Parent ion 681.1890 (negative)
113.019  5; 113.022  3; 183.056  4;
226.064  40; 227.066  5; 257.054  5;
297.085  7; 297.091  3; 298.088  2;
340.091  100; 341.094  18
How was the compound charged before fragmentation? [2M-H]-
Based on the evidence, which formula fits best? C18H13F2N3O2
Fragment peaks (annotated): 183.056 C11H7N2O-; 113.019 C6H3F2-
Functional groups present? amide; benzene ring; pyrimidine; aryl fluoride
Identify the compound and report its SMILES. c1c(C)nc(-c2cccc(NC(=O)c3ccc(F)c(F)c3)c2)[nH]c1=O
Instrument: Bruker timsTOF Pro 2
CE: 60 eV
Collision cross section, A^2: 254.8
